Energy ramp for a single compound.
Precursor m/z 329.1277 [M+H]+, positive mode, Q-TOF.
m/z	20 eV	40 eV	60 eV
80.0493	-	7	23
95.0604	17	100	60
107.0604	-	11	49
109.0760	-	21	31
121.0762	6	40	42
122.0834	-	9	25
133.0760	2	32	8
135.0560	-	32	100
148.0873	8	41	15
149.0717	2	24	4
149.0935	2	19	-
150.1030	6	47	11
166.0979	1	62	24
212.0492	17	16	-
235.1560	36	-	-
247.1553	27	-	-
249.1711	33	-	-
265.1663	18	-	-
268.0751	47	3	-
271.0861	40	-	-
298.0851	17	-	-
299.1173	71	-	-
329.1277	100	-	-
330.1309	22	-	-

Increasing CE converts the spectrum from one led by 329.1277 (C13H21N4O4S+) to one led by 135.0560 (C7H7N2O+).
{"formula": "C13H20N4O4S", "smiles": "CNC(=O)C1CN(S(=O)(=O)C2COC2)CC1c1cnn(C)c1"}
